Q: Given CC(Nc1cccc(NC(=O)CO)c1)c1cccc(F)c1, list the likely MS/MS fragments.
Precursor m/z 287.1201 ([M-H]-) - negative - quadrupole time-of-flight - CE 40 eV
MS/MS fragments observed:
> 30 %: 106.0538 [C6H6N2-]
5–30 %: 133.0763 [C8H9N2-] 229.1154 [C14H14FN2-]
≤ 5 %: 133.0402 [C7H5N2O-] 164.0594 [C8H8N2O2-]
CCS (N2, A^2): 173.5
